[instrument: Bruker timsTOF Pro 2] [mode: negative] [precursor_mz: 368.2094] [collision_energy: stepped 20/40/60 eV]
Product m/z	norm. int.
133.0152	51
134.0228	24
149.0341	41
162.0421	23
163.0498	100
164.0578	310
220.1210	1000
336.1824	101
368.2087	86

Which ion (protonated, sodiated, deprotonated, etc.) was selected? [M-H]-
Annotate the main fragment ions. 336.1824 C19H22N5O-; 220.1210 C10H14N5O-; 164.0578 C6H6N5O-; 133.0152 C5HN4O-
What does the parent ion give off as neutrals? CH4O (methanol) to 336.1824
Molecular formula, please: C20H27N5O2
Q: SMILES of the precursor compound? COCC(Cc1ccccc1)N(C)c1nc2c(cnn2C(C)(C)C)c(=O)[nH]1
Molecule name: 1-tert-butyl-6-[(1-methoxy-3-phenylpropan-2-yl)(methyl)amino]-1H,4H,5H-pyrazolo[3,4-d]pyrimidin-4-one
